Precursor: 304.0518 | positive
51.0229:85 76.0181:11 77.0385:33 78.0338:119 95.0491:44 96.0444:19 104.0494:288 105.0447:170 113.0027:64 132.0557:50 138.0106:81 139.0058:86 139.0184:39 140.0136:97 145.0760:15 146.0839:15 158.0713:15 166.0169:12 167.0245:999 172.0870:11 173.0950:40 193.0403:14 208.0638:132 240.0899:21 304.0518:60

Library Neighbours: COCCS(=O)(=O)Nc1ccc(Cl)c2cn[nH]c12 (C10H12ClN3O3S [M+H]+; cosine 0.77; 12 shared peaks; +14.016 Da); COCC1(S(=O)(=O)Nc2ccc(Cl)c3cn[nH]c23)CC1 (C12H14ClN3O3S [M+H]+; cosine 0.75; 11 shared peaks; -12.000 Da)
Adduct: [M+H]+
Candidate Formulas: C8H8F2N7O2P (0.0 ppm), C11H14ClN3O3S (+0.3 ppm), C10H14N3O4PS (+0.9 ppm), C6H9ClF3N7O2 (-4.3 ppm), C12H6F5N3O (+4.7 ppm); 30 CHNOPSFCl formulas within 5 ppm
Formula: C11H14ClN3O3S
Name: N-(5-chloro-1H-indazol-7-yl)-2-methoxypropane-1-sulfonamide
Smiles: COC(C)CS(=O)(=O)Nc1cc(Cl)cc2cn[nH]c12
Instrument: Orbitrap ID-X, MSn scans merged into one pseudo-MS2
Collision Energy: NCE 15/20/40/60 merged
